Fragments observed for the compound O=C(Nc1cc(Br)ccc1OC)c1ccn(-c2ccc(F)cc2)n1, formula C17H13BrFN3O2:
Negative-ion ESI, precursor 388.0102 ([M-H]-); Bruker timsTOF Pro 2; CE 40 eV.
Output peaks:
strong (>30%): 161.052 211.936
medium (5-30%): 110.041 134.041 372.986
weak (<5%): 388.005
